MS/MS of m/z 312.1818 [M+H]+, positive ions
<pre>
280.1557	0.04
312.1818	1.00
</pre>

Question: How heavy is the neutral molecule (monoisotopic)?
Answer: 311.1746
Question: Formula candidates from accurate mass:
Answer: C17H21N5O (-0.3 ppm), C9H23ClFN9 (-1.2 ppm), C12H21F4N5 (+3.9 ppm), C16H25NO5 (+4.0 ppm); 10 CHNOPSFCl formulas within 5 ppm
Question: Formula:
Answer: C17H21N5O
Question: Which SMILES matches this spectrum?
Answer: n1cc(NC(=O)c2ccc(N(C)C)cc2)cnc1N1CCCC1
Question: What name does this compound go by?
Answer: 4-(DIMETHYLAMINO)-N-[2-(PYRROLIDIN-1-YL)PYRIMIDIN-5-YL]BENZAMIDE
Question: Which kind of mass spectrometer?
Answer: Orbitrap ID-X
Question: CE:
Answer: NCE 20
